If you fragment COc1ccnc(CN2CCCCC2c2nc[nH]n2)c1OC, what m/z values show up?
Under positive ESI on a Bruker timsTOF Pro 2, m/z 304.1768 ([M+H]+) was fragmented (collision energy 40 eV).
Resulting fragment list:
92.050 : 81 "C6H6N+"
96.081 : 2 "C6H10N+"
122.062 : 48
136.088 : 9 "C7H10N3+"
137.048 : 5
138.055 : 3 "C7H8NO2+"
151.099 : 2 "C7H11N4+"
152.071 : 81 "C8H10NO2+"
154.087 : 3 "C8H12NO2+"
165.114 : 35 "C8H13N4+"
218.118 : 2 "C13H16NO2+"
235.145 : 100 "C13H19N2O2+"
Collision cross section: 169.7
